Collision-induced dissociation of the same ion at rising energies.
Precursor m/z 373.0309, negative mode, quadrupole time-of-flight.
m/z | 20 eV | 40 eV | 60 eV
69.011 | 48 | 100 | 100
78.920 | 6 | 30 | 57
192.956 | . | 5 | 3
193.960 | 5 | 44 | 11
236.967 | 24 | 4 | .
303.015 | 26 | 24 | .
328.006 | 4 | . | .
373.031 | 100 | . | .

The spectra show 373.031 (C16H14BrN4O2-) as the strongest signal at low energy, with 69.011 (C2HN2O-) taking its place at high energy.
Ionization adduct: [M-H]-. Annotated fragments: 303.015 C14H12BrN2O-; 236.967 C9H6BrN2O-; 193.960 C8H5BrN-; 78.920 Br-; 69.011 C2HN2O-. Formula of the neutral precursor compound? C16H15BrN4O2. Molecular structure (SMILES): O=C(c1[nH]c2ccccc2c1Br)N1CCCCC1c1ncon1.
